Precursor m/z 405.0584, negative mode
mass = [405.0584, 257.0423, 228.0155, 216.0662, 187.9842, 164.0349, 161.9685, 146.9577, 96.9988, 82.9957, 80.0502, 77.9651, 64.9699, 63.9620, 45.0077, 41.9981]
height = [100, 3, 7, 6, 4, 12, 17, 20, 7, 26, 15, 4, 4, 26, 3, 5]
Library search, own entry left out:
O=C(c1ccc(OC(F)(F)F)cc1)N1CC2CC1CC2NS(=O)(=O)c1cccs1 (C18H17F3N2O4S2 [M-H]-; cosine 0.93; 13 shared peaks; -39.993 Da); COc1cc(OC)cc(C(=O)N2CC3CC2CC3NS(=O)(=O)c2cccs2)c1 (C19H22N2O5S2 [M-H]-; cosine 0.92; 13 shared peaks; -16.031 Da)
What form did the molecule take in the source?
[M-H]-
Which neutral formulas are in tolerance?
C18H18N2O5S2 (-0.1 ppm), C13H21F2O8PS (-1.5 ppm), C18H12F6O4 (+4.2 ppm); 131 CHNOPSFCl formulas within 5 ppm
Formula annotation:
C18H18N2O5S2
Give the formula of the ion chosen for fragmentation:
C18H17N2O5S2-
Formula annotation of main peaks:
228.0155 C9H10NO2S2-, 164.0349 C8H6NO3-, 161.9685 C4H4NO2S2-, 146.9577 C4H3O2S2-, 96.9988 C4H3NS-, 82.9957 C4H3S-, 80.0502 C5H6N-, 63.9620 O2S-
Calculate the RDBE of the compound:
11
What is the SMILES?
O=C(c1ccc2c(c1)OCO2)N1CC2CC1CC2NS(=O)(=O)c1cccs1
Instrument:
Orbitrap ID-X
Collision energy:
NCE 20/60 merged
